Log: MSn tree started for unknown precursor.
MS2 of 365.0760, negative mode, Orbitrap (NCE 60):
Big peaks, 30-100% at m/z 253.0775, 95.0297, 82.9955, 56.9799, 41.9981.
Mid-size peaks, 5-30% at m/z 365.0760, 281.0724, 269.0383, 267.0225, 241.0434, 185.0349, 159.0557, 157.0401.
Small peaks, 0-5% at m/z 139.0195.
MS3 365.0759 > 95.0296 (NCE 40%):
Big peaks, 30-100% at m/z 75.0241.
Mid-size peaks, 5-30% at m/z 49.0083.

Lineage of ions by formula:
C20H14FN2O2S- -(C14H10N2O2S)-> C6H4F-
Q: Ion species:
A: [M-H]-
Q: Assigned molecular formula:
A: C20H15FN2O2S
Q: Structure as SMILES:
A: s1cccc1C(=O)N1CCc2ccc(NC(=O)c3ccc(F)cc3)cc21
